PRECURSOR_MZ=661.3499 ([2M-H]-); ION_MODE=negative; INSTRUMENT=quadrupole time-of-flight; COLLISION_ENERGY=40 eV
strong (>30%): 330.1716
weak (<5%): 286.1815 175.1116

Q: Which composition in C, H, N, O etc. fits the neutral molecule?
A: C19H25NO4
Q: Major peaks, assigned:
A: 330.1716 C19H24NO4-
Q: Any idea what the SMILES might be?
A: COc1cccc(C2(C(=O)N3CCC(C)(C(=O)O)C3)CCCC2)c1
